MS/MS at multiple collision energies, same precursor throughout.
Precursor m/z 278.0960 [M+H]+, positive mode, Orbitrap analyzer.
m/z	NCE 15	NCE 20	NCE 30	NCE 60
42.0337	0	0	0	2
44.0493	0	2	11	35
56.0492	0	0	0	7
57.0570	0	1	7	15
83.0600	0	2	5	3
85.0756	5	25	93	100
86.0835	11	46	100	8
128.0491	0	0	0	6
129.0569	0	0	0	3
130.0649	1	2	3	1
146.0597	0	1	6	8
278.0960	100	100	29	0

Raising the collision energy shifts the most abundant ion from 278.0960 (C13H16N3O2S+) to 85.0756 (C4H9N2+).
1. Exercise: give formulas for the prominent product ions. 86.0835 C4H10N2+, 85.0756 C4H9N2+, 57.0570 C3H7N+, 44.0493 C2H6N+
2. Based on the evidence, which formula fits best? C13H15N3O2S
3. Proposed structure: O=S(=O)(c1cccc2ncccc12)N1CCNCC1
